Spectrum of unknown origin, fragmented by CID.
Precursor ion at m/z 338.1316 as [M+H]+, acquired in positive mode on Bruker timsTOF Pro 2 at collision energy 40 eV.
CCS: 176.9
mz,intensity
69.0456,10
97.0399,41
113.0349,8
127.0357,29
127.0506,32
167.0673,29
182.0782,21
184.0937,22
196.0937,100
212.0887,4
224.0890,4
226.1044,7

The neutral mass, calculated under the [M+H]+ assumption, is 338.1316 - 1.0073 = 337.1243 Da.
Taking C16H17F2N3O3 from the 60 candidates at 10 ppm (+1.6 ppm error, RDBE 9).
Product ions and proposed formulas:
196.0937 C11H12F2N+, loss of C5H6N2O3
167.0673 C10H9F2+, loss of C6H9N3O3
127.0506 C5H7N2O2+, loss of C11H11F2NO
127.0357 C7H5F2+, loss of C9H13N3O3
97.0399 C4H5N2O+, loss of C12H13F2NO2
Substructure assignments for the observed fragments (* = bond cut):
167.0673 *CCC(C*)c1c(F)cccc1F
127.0506 *COCc1nc(C)no1
127.0357 *C(*)c1c(F)cccc1F
97.0399 *Cc1nc(C)no1
The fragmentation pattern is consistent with Cc1noc(COCC(=O)N2CCC(c3c(F)cccc3F)C2)n1, formula C16H17F2N3O3.
Similar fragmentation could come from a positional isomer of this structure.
